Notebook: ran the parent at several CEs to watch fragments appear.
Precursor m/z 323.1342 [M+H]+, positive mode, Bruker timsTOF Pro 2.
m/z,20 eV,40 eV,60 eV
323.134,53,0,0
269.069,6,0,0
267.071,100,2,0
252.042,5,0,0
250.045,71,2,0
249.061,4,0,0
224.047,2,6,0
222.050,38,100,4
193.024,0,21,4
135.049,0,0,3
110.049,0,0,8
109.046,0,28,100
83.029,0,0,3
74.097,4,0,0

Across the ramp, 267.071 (C11H12FN4OS+) is the base peak at the low end and 109.046 (C7H6F+) at the high end.
MolecularFormula: C15H19FN4OS
Tentative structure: CC(C)(C)NC(=O)CNc1nnc(Cc2ccc(F)cc2)s1
